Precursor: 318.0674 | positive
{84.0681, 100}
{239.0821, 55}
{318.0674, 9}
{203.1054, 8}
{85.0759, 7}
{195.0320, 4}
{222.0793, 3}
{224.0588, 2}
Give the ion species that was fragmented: [M+H]+. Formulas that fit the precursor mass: C12H16ClN3O3S (+0.1 ppm), C11H16N3O4PS (+0.7 ppm), C12H13ClF5NO (-1.4 ppm); 34 CHNOPSFCl formulas within 5 ppm. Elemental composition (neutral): C12H16ClN3O3S. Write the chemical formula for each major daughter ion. 239.0821 C11H14ClN3O+; 203.1054 C11H13N3O+; 195.0320 C9H8ClN2O+; 85.0759 C4H9N2+; 84.0681 C4H8N2+. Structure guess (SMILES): Cc1c(OCC2=NCCN2)ccc(Cl)c1NS(C)(=O)=O. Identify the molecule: Dabuzalgron. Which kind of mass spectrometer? Orbitrap ID-X. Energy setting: NCE 30.
